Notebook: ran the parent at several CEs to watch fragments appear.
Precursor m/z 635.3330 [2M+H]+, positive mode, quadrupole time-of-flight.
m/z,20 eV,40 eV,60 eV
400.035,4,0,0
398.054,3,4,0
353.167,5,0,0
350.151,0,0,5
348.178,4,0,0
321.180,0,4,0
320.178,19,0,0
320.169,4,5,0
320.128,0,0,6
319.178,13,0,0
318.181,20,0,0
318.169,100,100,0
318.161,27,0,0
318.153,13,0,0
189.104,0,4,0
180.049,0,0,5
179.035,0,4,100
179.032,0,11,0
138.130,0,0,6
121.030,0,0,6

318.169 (C18H24NO4+) rules the low-energy spectrum, and 179.035 (C9H7O4+) rules the high-energy one.
fragments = 318.169 C18H24NO4+; 179.035 C9H7O4+; 179.032 C9H7O4+
formula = C18H23NO4
smiles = CC=CCC1CCCN(C(=O)c2ccc(OCC(=O)O)cc2)C1
